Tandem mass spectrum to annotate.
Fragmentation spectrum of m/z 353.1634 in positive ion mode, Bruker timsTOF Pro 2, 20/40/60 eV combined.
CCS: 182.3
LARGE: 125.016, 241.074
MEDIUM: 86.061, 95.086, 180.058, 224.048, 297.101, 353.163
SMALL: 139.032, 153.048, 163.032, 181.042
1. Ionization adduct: [M+H]+
2. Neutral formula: C18H25ClN2O3
3. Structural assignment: CC1(C)CC(NC(=O)N2CCC(O)C2c2ccc(Cl)cc2)CCO1
4. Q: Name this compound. rac-(2R,3R)-2-(4-chlorophenyl)-N-(2,2-dimethyloxan-4-yl)-3-hydroxypyrrolidine-1-carboxamide
